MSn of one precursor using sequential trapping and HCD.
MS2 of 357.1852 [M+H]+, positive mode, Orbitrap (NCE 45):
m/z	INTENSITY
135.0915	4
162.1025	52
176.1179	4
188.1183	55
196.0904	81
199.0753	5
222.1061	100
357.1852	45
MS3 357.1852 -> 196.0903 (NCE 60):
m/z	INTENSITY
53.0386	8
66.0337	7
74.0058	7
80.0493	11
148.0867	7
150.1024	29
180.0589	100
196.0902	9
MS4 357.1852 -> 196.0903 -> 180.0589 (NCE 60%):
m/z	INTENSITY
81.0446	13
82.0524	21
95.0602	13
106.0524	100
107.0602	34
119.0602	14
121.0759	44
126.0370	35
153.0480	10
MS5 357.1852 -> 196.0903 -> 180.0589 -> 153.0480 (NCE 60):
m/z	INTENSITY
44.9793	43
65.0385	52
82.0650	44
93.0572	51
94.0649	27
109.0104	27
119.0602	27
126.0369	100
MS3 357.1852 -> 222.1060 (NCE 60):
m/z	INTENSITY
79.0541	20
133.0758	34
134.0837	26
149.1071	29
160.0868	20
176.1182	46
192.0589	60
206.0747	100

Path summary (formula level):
C18H25N6S+ -(C9H11N3)-> C9H14N3S+ -(CH4)-> C8H10N3S+ -(CHN)-> C7H9N2S+
C18H25N6S+ -(C7H9N3)-> C11H16N3S+
Molecular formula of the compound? C18H24N6S
Translate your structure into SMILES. CSc1nc(C)c(C)c(N2CCN(c3ccnc(C4CC4)n3)CC2)n1
